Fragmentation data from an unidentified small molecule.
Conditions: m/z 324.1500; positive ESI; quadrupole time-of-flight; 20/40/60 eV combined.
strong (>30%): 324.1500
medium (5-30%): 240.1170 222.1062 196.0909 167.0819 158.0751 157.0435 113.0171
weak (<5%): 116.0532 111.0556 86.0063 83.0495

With [M+H]+ as the ion type, we get M = 324.1500 - 1.0073 = 323.1427.
The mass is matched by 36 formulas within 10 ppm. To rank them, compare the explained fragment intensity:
C14H21N5O2S +3.5 ppm, 100%
C11H22FN5O3S 0.0 ppm, 91%
C12H26N3O3PS -1.6 ppm, 91%
Fragment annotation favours C14H21N5O2S, with a +3.5 ppm error and RDBE of 7.
What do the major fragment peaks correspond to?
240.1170 C11H18N3OS+, loss of C3H4N2O
222.1062 C11H16N3S+, loss of C3H6N2O2
196.0909 C9H14N3S+, loss of C5H8N2O2
167.0819 C8H11N2O2+, loss of C6H11N3S
158.0751 C6H12N3S+, loss of C8H10N2O2
111.0556 C5H7N2O+, loss of C9H15N3OS
83.0495 C5H7O+, loss of C9H15N5OS
Fragment-to-structure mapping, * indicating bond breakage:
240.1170 *C1CCC(CNc2nc(C(C)(C)C)ns2)O1
196.0909 *CC(*)CNc1nc(C(C)(C)C)ns1
167.0819 *CC1CCC(c2nc(C)no2)O1
158.0751 *Nc1nc(C(C)(C)C)ns1
Note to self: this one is C(Nc1nc(C(C)(C)C)ns1)C1CCC(c2nc(C)no2)O1, C14H21N5O2S.
